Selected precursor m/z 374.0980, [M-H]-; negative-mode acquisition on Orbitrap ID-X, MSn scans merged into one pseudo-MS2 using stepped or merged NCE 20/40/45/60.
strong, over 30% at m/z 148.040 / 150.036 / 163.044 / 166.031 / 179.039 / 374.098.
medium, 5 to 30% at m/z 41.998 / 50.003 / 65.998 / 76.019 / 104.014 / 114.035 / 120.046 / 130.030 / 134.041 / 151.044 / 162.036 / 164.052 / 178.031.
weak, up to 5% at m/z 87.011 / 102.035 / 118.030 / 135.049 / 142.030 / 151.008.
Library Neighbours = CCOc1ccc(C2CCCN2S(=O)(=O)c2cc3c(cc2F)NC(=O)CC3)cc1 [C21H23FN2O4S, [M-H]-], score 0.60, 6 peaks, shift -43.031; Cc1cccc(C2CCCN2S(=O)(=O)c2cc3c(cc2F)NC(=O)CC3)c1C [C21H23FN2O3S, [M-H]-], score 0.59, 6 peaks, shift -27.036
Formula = C18H18FN3O3S
Precursor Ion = C18H17FN3O3S-
Smiles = O=C1CCc2cc(S(=O)(=O)N3CCCC3c3cccnc3)c(F)cc2N1
